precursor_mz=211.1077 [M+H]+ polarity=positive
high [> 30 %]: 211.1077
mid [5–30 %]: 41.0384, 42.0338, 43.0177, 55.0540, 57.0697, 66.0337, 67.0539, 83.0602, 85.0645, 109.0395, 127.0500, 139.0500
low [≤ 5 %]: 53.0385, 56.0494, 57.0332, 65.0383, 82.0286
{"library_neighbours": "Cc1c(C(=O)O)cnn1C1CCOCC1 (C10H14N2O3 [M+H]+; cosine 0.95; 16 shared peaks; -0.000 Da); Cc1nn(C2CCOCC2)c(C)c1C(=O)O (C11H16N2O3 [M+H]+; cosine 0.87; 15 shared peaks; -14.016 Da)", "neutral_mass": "210.1004", "candidate_formulas": "C10H14N2O3 (-0.1 ppm), C8H16F2N2S (+0.9 ppm), C5H15ClN6O (+4.0 ppm)", "formula": "C10H14N2O3", "precursor_ion": "C10H15N2O3+", "fragments": "139.0500 C6H7N2O2+, 127.0500 C5H7N2O2+, 109.0395 C5H5N2O+, 85.0645 C5H9O+, 67.0539 C5H7+", "diagnostic_ions": "57.0697 = butyl cation", "rdbe": "5", "smiles": "Cc1nn(C2CCOCC2)cc1C(=O)O", "name": "3-methyl-1-(oxan-4-yl)-1H-pyrazole-4-carboxylic acid", "instrument": "Orbitrap ID-X, MSn scans merged into one pseudo-MS2", "collision_energy": "stepped or merged NCE 15/20/30/40/60"}
